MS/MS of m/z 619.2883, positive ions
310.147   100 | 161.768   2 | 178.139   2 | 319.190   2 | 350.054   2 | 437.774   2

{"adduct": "[2M+H]+", "neutral_mass": "309.1399", "formula": "C16H23NO3S", "smiles": "CCN(C(=O)Cc1ccc(S(=O)(=O)C(C)C)cc1)C1CC1", "instrument": "Bruker timsTOF Pro 2", "collision_energy": "20 eV", "ccs": "240.0"}
